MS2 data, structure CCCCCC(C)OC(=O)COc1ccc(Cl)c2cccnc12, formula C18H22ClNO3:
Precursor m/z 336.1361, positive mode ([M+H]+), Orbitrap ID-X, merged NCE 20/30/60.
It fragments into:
57.0699 : 6.4 = C4H9+
151.0183 : 2.9
179.0134 : 57.0
192.0213 : 52.3 = C10H7ClNO+
220.0162 : 3.6 = C11H7ClNO2+
238.0267 : 100.0 = C11H9ClNO3+
336.1361 : 5.0 = C18H23ClNO3+
